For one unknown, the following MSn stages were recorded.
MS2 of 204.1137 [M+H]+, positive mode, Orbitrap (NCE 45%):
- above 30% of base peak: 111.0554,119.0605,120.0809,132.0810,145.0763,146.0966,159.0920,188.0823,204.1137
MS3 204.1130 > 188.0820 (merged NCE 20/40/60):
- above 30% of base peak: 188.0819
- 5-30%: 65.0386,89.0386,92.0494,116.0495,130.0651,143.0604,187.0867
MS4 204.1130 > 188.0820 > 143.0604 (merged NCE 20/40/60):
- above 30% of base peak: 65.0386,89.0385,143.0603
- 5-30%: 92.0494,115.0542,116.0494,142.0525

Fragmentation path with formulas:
C11H14N3O+ -(CH4)-> C10H10N3O+ -(CH3NO)-> C9H7N2+
Molecular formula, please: C11H13N3O. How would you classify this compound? Aniline and substituted anilines. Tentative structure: CC1CC(=O)NN=C1c1ccc(N)cc1.
